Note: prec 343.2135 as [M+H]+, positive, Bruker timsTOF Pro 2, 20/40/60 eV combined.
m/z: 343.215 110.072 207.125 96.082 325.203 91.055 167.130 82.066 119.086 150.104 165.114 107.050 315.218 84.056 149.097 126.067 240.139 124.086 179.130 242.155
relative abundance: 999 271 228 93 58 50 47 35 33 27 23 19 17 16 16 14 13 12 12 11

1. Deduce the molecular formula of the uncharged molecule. C19H26N4O2
2. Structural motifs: amide; benzene ring; piperidine
3. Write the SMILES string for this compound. CC(C)c1cccc(OCC(=O)N2CCC(c3nncn3C)CC2)c1
4. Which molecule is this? 1-[4-(4-methyl-4H-1,2,4-triazol-3-yl)piperidin-1-yl]-2-[3-(propan-2-yl)phenoxy]ethan-1-one
